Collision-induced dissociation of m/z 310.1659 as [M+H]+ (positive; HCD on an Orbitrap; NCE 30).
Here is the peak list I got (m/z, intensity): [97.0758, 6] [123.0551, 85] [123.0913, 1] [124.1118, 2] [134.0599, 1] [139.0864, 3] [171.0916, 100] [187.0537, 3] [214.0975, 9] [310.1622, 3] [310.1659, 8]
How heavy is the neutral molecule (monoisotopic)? 309.1590. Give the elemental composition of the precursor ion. C17H20N5O+. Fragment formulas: 214.0975 C12H12N3O+; 171.0916 C11H11N2+; 123.0551 C6H7N2O+. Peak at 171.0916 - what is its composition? C11H11N2+. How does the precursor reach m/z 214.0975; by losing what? C5H8N2. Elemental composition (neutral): C17H19N5O. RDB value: 11. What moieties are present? amide, benzene ring, pyrazole. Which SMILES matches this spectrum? Cc1cc(C(=O)NCCc2ccn(-c3ccccc3)n2)n(C)n1.
